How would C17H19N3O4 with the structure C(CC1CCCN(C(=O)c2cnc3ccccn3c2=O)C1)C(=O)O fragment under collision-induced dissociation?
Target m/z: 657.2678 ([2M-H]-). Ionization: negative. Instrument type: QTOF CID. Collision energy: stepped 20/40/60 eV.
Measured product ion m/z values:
m/z	Abund	Ion
216.151	7
266.129	3	C16H16N3O-
284.140	16	C16H18N3O2-
328.130	100	C17H18N3O4-
CCS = 238.4
